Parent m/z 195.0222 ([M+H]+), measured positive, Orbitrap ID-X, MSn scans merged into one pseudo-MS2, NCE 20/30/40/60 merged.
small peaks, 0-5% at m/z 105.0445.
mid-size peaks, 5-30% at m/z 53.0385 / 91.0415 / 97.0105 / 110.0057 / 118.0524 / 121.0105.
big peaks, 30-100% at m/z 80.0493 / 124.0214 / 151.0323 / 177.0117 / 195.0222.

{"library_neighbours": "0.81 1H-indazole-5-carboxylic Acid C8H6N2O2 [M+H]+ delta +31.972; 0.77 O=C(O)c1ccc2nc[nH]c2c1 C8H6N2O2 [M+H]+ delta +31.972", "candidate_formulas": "C8H6N2O2S (-0.4 ppm), C7H8ClFO3 (+1.7 ppm), C6H8FO4P (+2.6 ppm), C8H3F5 (-2.9 ppm)", "formula": "C8H6N2O2S", "fragments": "177.0117 C8H5N2OS+; 151.0323 C7H7N2S+", "smiles": "O=C(O)c1ccc(-c2ccn[nH]2)s1"}
